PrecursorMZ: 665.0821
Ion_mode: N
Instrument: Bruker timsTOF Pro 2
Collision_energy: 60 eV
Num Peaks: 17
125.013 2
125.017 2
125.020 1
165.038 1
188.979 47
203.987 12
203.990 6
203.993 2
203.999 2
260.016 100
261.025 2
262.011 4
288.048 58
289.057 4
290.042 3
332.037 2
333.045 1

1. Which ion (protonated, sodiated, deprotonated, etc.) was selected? [2M-H]-
2. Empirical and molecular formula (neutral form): C13H16ClNO5S
3. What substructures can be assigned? carboxylic acid; alcohol; sulfonamide; benzene ring; pyrrolidine; aryl chloride
4. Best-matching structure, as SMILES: Cc1c(Cl)cc(S(=O)(=O)N2CCC(O)C2C)cc1C(=O)O
